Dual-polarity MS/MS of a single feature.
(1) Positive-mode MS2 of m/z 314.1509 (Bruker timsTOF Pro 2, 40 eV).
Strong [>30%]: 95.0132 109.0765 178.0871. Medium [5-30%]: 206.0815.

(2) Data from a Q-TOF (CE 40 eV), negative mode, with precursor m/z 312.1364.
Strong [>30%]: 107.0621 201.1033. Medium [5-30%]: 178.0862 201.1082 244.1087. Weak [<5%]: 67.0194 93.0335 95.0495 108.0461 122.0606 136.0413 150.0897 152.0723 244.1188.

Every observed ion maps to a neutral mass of 313.1436 from 314.1509 as [M+H]+; 313.1437 from 312.1364 as [M-H]-.
formula	C17H19N3O3
fragments	from the [M+H]+ precursor, 206.0815 C11H12NO3+, 178.0871 C10H12NO2+, 109.0765 C6H9N2+, 95.0132 C5H3O2+
smiles	Cc1cc(NC(=O)C2CCCCN2C(=O)c2ccco2)ccn1
